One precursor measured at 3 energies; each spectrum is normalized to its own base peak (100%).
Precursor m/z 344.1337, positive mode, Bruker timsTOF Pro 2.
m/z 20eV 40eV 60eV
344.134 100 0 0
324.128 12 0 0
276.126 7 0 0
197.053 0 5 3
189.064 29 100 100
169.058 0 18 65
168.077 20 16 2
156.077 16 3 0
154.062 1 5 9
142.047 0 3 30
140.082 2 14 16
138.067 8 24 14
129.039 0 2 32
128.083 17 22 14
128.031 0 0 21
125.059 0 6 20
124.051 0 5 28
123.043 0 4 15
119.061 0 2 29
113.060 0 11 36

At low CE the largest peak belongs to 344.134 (C14H17F3N5O2+); by high CE, 189.064 (C8H8F3N2+) is largest.
adduct	[M+H]+
formula	C14H16F3N5O2
smiles	COc1cc(NC(=O)Cn2nc(C(F)(F)F)c3c2CCC3)nn1C
